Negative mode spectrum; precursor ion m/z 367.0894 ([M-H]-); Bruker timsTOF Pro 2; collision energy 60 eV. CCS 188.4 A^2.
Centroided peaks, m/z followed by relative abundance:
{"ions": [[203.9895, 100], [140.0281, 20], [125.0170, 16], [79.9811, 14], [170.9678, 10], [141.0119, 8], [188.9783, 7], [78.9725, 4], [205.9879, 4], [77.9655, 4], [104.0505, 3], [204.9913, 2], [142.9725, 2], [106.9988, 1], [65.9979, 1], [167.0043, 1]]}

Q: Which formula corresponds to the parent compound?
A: C17H21ClN2O3S
Q: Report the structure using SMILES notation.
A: c1(C)c(C2CCCCC2)noc1NS(=O)(=O)c1cc(Cl)ccc1C
Q: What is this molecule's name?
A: 5-chloro-N-(3-cyclohexyl-4-methyl-1,2-oxazol-5-yl)-2-methylbenzene-1-sulfonamide
